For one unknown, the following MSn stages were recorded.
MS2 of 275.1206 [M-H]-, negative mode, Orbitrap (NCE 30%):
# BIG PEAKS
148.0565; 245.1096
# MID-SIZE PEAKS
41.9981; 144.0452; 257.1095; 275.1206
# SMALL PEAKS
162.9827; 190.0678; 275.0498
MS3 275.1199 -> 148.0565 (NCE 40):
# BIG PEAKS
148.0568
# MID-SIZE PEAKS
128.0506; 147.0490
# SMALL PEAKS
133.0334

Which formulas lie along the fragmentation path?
C15H16FN2O2- -(C6H9NO2)-> C9H7FN-
Q: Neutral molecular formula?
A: C15H17FN2O2
Q: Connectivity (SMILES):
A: Cc1cc(F)cc2[nH]c(C(=O)NC3(CCO)CC3)cc12
